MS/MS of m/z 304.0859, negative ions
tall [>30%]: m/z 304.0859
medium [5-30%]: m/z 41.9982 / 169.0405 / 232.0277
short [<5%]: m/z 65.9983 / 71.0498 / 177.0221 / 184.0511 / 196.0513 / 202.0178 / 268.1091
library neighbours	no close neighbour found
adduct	[M-H]-
formula	C15H16ClN3O2
precursor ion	C15H15ClN3O2-
fragments	232.0277 C11H7ClN3O-; 196.0513 C11H6N3O-; 169.0405 C10H5N2O-; 41.9982 CNO-
smiles	CCC1(O)CN(C(=O)c2cn[nH]c2-c2ccccc2Cl)C1
instrument	Orbitrap ID-X
collision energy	merged NCE 20/45/60
